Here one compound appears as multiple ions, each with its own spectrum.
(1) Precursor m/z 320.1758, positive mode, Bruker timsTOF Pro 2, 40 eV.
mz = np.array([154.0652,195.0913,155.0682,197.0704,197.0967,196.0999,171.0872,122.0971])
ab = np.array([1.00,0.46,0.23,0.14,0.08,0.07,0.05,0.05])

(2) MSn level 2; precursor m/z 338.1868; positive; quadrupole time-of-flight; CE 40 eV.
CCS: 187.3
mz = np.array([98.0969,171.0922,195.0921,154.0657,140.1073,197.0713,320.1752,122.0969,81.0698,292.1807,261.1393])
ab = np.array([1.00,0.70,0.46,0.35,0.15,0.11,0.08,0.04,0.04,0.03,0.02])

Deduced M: 337.1791 from 320.1758 as [M+H-H2O]+; 337.1795 from 338.1868 as [M+H]+.
Q: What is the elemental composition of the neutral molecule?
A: C20H23N3O2
Q: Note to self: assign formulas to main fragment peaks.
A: from the [M+H]+ precursor, 195.0921 C13H11N2+; 171.0922 C11H11N2+; 154.0657 C11H8N+; 140.1073 C8H14NO+; 98.0969 C6H12N+
Q: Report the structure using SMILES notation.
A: CC(=O)NC1(C(=O)Nc2ccc(-c3ccccc3)cn2)CCCCC1
Q: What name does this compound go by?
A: 1-acetamido-N-(5-phenylpyridin-2-yl)cyclohexane-1-carboxamide
